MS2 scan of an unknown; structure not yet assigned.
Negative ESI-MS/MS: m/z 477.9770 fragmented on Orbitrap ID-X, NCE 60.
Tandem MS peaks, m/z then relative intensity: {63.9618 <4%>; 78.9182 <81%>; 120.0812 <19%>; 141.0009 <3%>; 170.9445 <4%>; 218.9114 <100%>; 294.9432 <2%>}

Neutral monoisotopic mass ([M-H]-): 477.9770 + 1.0073 = 478.9843 Da
The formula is C20H18BrNO4S2 (-3.7 ppm, RDBE 12).
Fragment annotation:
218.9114 C6H4BrO2S-, loss of C14H13NO2S
120.0812 C8H10N-, loss of C12H7BrO4S2
78.9182 Br-, loss of C20H17NO4S2; bromide
63.9618 O2S-, loss of C20H17BrNO2S
Substructures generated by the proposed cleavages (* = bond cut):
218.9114 *S(=O)(=O)c1ccc(Br)cc1
120.0812 *Nc1ccc(C)cc1C
ID: Cc1ccc(NS(=O)(=O)c2cccc(S(=O)(=O)c3ccc(Br)cc3)c2)c(C)c1  FORMULA: C20H18BrNO4S2
